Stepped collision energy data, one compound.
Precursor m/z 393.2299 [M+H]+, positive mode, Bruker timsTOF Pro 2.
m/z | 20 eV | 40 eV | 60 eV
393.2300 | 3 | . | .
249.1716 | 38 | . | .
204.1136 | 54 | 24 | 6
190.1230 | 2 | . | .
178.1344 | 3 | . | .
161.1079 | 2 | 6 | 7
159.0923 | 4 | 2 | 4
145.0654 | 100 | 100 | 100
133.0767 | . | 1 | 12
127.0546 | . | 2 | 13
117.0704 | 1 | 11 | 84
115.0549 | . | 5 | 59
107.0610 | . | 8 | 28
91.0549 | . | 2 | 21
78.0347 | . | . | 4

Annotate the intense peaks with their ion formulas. 249.1716 C13H21N4O+; 204.1136 C11H14N3O+; 145.0654 C10H9O+; 133.0767 C8H9N2+; 127.0546 C10H7+; 117.0704 C9H9+; 115.0549 C9H7+; 107.0610 C6H7N2+. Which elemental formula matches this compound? C23H28N4O2. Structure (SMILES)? c1(N2CCC(NC(=O)N(CC)C(C)c3cc4ccccc4o3)CC2)ccccn1. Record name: 3-[1-(1-benzofuran-2-yl)ethyl]-3-ethyl-1-[1-(pyridin-2-yl)piperidin-4-yl]urea.
